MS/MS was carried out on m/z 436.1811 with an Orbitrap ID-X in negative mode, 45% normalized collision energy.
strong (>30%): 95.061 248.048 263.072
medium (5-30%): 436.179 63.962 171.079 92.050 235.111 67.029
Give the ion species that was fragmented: [M-H]-. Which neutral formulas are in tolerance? C23H27N5O2S (-0.4 ppm), C23H33ClNO3P (-0.6 ppm), C16H30F3NO9 (+2.5 ppm), C18H27F4N5OS (+2.6 ppm), C15H26ClF2N9O2 (+4.1 ppm); 72 CHNOPSFCl formulas within 5 ppm. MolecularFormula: C23H27N5O2S. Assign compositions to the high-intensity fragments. 67.029 C3H3N2-. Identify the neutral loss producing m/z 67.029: C20H23N3O2S. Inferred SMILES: CCCn1c(CCc2cccc(NS(=O)(=O)c3cnn(CC)c3)c2)nc2ccccc21. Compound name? 1-ETHYL-N-{3-[2-(1-PROPYL-1H-1,3-BENZODIAZOL-2-YL)ETHYL]PHENYL}-1H-PYRAZOLE-4-SULFONAMIDE.
